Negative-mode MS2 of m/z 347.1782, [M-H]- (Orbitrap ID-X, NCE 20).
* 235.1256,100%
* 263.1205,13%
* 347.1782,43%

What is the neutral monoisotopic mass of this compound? 348.1849. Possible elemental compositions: C12H25FN8OS (-0.4 ppm), C19H25FN2O3 (+1.6 ppm), C19H28N2O2S (-4.8 ppm); 24 CHNOPSFCl formulas within 5 ppm. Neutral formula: C19H25FN2O3. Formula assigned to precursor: C19H24FN2O3-. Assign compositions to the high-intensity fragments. 263.1205 C14H16FN2O2-, 235.1256 C13H16FN2O-. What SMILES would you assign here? O=C(NCc1ccc(F)cc1)C1CCN(C(=O)C2(O)CCCC2)CC1.
